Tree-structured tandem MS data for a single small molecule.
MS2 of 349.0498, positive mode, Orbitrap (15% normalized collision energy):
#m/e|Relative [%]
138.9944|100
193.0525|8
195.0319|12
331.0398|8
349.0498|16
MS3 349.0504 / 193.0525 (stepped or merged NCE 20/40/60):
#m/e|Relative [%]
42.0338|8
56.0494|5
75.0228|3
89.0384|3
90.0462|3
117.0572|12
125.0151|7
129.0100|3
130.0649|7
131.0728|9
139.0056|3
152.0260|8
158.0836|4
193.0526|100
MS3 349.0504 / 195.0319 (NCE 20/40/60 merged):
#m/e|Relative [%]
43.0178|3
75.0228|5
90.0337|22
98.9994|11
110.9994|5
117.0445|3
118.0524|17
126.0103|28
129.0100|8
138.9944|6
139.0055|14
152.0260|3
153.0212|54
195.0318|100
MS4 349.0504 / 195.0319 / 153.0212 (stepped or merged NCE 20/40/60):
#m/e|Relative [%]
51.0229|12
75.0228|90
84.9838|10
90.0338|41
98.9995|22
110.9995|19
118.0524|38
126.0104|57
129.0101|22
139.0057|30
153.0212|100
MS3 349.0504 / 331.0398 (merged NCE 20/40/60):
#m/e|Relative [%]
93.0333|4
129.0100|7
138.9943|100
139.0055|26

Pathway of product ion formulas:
C17H15Cl2N2O2+, minus C7H5ClO2 gives C10H10ClN2+
C17H15Cl2N2O2+, minus C8H7ClO gives C9H8ClN2O+, minus C2H2O gives C7H6ClN2+
C17H15Cl2N2O2+, minus H2O gives C17H13Cl2N2O+
- Selected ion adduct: [M+H]+
- What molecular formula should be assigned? C17H14Cl2N2O2
- Putative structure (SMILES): CC1=NN(C(=O)c2ccccc2Cl)C(O)(c2ccc(Cl)cc2)C1
